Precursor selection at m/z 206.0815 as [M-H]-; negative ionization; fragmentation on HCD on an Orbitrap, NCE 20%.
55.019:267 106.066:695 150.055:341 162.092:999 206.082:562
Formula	C11H13NO3
Fragments	162.092 C10H12NO-; 150.055 C8H8NO2-; 106.066 C7H8N-
Smiles	CCC(=O)Nc1ccc(C)cc1C(=O)O
